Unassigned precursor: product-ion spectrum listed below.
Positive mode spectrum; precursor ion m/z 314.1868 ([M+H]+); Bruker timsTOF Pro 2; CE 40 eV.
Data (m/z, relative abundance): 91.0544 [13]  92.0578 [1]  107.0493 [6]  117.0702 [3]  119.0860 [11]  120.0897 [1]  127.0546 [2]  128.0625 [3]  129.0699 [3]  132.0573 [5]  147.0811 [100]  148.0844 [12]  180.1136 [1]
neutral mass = 313.1790
precursor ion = C18H24N3O2+
fragments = 147.0811 C10H11O+, 119.0860 C9H11+, 91.0544 C7H7+
diagnostic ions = 107.0493 = hydroxybenzyl, 91.0544 = benzyl/tropylium
formula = C18H23N3O2
rdbe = 9
groups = tertiary amine; benzene ring; piperidine
smiles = Cc1nc(C2CCN(CCc3ccc4c(c3)CCO4)CC2)no1
